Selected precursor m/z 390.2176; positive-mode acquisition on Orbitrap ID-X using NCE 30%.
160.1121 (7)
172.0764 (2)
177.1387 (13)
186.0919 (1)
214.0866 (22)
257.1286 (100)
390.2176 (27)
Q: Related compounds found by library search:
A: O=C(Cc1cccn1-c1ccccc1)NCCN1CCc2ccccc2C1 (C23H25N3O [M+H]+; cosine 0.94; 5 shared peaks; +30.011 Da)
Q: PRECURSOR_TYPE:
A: [M+H]+
Q: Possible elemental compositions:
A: C24H27N3O2 (0.0 ppm), C17H27N9S (-1.8 ppm), C17H24FN9O (+4.0 ppm); 31 CHNOPSFCl formulas within 5 ppm
Q: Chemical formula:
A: C24H27N3O2
Q: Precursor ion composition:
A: C24H28N3O2+
Q: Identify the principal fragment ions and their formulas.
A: 257.1286 C15H17N2O2+; 214.0866 C13H12NO2+; 177.1387 C11H17N2+
Q: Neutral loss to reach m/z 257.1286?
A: C9H11N
Q: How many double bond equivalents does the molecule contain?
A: 13
Q: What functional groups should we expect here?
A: amide, tertiary amine, benzene ring, pyridine
Q: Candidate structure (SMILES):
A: Cc1ccc2cc(CCC(=O)NCCN3CCc4ccccc4C3)c(=O)[nH]c2c1
Q: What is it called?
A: 3-(2-HYDROXY-7-METHYLQUINOLIN-3-YL)-N-[2-(1,2,3,4-TETRAHYDROISOQUINOLIN-2-YL)ETHYL]PROPANAMIDE
